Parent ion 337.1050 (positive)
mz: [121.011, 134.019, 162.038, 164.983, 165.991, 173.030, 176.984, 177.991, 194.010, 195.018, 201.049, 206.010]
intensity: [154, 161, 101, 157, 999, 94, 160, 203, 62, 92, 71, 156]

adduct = [M+H]+
candidate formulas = C9H18ClN8O2P (-0.5 ppm), C16H20N2O2S2 (+3.3 ppm), C11H18FN4O5P (-6.4 ppm), C13H21F5S2 (-8.2 ppm); 93 CHNOPSFCl formulas within 10 ppm
formula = C16H20N2O2S2
fragments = 206.010 C10H8NS2+, 177.991 C9H6S2+, 176.984 C9H5S2+
rdbe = 8
groups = amide; thiophene; thiazole
smiles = CC(=O)N1CCc2sc(-c3csc(COC(C)C)n3)cc2C1
instrument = Bruker timsTOF Pro 2
collision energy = 60 eV
ccs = 186.1
